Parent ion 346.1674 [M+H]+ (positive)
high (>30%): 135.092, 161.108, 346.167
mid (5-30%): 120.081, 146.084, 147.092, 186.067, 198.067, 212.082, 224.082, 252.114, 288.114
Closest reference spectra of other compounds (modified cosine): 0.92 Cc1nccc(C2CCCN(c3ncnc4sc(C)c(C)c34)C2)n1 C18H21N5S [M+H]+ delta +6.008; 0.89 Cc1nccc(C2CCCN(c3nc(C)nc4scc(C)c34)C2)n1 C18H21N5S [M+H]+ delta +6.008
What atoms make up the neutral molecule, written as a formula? C20H19N5O
Which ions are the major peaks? 161.108 C10H13N2+, 146.084 C9H10N2+, 135.092 C8H11N2+
Suggested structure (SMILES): Cc1nccc(C2CCCN(c3ncnc4c3oc3ccccc34)C2)n1
Instrument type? Bruker timsTOF Pro 2
CE: 40 eV
CCS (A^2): 179.3
